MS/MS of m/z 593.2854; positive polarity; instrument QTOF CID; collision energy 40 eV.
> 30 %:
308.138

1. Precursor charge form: [2M+Na]+
2. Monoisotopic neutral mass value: 285.1477
3. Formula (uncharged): C16H19N3O2
